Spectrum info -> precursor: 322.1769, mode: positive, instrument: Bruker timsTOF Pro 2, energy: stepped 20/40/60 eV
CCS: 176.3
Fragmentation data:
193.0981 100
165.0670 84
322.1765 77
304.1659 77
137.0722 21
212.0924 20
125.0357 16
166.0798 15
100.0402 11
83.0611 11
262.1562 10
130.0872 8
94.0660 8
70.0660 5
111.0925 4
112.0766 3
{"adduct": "[M+H]+", "neutral_mass": "321.1689", "diagnostic_ions": "70.0660 = pyrrolinium (proline/pyrrolidine immonium)", "formula": "C16H23N3O4", "rdbe": "7", "groups": "carboxylic acid; amide; pyrrolidine", "smiles": "C(Cc1nc(C2CCCC2)no1)C(=O)N1CCCC1CC(=O)O"}
